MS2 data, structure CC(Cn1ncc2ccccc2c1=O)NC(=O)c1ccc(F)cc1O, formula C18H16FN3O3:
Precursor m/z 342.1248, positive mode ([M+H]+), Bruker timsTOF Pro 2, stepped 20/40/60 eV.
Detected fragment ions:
mz,intensity
83.030,6
111.025,5
132.045,3
139.019,41
147.056,9
159.056,7
187.087,100
196.078,15
204.114,59
342.125,10
CCS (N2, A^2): 176.5
